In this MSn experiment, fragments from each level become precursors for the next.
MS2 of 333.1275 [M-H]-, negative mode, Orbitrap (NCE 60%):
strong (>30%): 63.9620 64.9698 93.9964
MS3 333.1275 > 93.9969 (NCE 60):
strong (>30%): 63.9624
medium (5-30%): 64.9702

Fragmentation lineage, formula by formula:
C17H21N2O3S- -(C16H17NO)-> CH4NO2S-
FORMULA	C17H22N2O3S
SMILES	C1CC(S(=O)(=O)NC)CCN1C(=O)c1ccc2c(c1)CCC=C2
